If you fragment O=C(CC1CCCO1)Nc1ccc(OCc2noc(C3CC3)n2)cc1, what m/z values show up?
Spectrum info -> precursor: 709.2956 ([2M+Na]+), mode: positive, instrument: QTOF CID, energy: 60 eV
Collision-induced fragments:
(255.1108 8) (366.1420 100)
Ion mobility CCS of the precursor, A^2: 258.1
